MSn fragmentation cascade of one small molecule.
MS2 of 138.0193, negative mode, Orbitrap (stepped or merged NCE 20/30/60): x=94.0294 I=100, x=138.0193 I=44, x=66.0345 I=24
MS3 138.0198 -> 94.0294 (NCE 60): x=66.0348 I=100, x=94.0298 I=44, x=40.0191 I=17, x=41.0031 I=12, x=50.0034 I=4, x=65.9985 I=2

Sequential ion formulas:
C6H4NO3- -(CO2)-> C5H4NO-
1. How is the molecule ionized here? [M-H]-
2. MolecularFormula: C6H5NO3
3. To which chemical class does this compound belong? Organoheterocyclic compounds > Pyridines and derivatives > Pyridinecarboxylic acids and derivatives
4. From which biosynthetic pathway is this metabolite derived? Amino acids and Peptides / Small peptides / Aminoacids
5. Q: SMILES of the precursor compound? O=C(O)c1ncccc1O
6. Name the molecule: 3-HYDROXYPICOLINIC ACID
7. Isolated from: Streptomyces virginiae, Aloe africana
